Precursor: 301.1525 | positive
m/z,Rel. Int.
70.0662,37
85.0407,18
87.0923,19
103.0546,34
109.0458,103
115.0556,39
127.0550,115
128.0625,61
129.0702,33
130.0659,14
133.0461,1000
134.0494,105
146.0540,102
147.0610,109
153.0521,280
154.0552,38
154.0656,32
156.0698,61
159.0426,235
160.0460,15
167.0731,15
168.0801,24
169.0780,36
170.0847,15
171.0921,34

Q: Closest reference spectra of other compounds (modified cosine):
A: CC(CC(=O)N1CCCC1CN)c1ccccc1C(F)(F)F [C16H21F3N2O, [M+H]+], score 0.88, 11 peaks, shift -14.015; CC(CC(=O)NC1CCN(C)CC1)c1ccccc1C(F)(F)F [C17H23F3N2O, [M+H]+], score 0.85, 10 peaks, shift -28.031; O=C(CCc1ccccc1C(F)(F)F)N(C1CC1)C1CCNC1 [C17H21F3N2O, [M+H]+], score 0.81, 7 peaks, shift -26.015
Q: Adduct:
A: [M+H]+
Q: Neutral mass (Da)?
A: 300.1449
Q: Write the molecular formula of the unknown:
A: C15H19F3N2O
Q: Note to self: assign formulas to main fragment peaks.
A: 159.0426 C8H6F3+; 147.0610 C10H8F+; 128.0625 C10H8+
Q: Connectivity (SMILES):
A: C1C(N)CCN1C(=O)CC(C)c1ccccc1C(F)(F)F
Q: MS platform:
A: Bruker timsTOF Pro 2
Q: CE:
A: 60 eV
Q: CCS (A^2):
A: 161.3
